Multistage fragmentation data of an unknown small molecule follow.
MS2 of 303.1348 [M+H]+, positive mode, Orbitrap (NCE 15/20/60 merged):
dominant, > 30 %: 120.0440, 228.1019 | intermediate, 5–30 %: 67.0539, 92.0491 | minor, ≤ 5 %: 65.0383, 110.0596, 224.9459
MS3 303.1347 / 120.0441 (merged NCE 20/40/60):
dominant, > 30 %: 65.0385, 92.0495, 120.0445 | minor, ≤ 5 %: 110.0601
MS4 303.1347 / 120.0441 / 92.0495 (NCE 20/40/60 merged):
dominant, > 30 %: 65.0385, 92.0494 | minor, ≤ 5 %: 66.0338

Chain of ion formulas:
C16H19N2O4+, minus C9H13NO3 gives C7H6NO+, minus CO gives C6H6N+
formula: C16H18N2O4
smiles: O=C(O)CNC(=O)c1ccc(NC(=O)CC2C=CCC2)cc1
